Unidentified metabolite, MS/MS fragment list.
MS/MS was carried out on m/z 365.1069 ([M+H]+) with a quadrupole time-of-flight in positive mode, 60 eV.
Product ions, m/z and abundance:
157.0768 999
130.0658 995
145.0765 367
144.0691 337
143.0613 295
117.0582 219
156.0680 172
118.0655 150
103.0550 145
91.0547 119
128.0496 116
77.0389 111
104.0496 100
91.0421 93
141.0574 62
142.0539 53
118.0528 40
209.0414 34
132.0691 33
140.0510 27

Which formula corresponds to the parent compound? C19H16N4O2S
Structure, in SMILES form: c1cc(NS(=O)(=O)c2cnn(-c3ccccc3)c2)ccc1-c1ccc[nH]1
